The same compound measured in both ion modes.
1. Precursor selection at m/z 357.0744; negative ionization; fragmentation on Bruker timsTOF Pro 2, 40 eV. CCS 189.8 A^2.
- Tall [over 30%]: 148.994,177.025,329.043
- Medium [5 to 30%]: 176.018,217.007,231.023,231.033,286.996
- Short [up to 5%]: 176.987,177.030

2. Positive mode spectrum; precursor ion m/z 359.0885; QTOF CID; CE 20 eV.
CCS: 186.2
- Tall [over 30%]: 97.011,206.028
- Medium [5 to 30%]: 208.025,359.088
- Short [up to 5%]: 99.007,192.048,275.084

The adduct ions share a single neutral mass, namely 358.0817 from 357.0744 as [M-H]-; 358.0812 from 359.0885 as [M+H]+.
formula	C18H18N2O2S2
fragments	from the [M+H]+ precursor, 275.084 C14H15N2O2S+; 206.028 C10H8NO2S+; 192.048 C10H10NOS+; 97.011 C5H5S+
smiles	S1CCC(=O)Nc2cc(C(=O)N(CC=C)Cc3cccs3)ccc21
name	4-oxo-N-(prop-2-en-1-yl)-N-[(thiophen-2-yl)methyl]-2,3,4,5-tetrahydro-1,5-benzothiazepine-7-carboxamide
